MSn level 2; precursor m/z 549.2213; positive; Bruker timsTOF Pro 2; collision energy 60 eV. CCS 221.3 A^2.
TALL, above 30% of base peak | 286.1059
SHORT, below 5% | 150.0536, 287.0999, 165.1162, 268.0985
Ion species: [2M+Na]+
Deduce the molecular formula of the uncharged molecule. C14H17NO4
Functional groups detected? carboxylic acid, amide, benzene ring, piperidine
Identify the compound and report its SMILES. O=C(O)C1CCCN(C(=O)COc2ccccc2)C1
